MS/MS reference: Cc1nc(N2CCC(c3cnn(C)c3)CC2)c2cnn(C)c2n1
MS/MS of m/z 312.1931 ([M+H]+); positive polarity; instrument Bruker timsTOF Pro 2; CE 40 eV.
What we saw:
strong (>30%): 176.093 [C8H10N5+] 312.194 [C16H22N7+]
medium (5-30%): 121.076 [C7H9N2+] 122.072 147.067 [C7H7N4+] 149.082 [C7H9N4+] 202.109 [C10H12N5+] 228.125 [C12H14N5+] 230.141 [C12H16N5+]
weak (<5%): 281.152 [C15H17N6+]
